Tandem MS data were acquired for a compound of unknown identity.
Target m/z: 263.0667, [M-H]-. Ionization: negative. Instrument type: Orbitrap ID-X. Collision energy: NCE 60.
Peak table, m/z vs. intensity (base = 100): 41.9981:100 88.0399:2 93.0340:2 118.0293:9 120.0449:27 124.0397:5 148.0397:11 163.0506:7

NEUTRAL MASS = 264.0746
PRECURSOR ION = C12H11N2O5-
FRAGMENTS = 163.0506 C8H7N2O2-; 148.0397 C8H6NO2-; 120.0449 C7H6NO-; 118.0293 C7H4NO-; 41.9981 CNO-
DIAGNOSTIC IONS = 41.9981 = cyanate
FORMULA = C12H12N2O5
RDBE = 8
GROUPS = carboxylic acid, amide, lactam, benzene ring
SMILES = O=C(O)CCNC(=O)c1ccc2c(c1)OCC(=O)N2
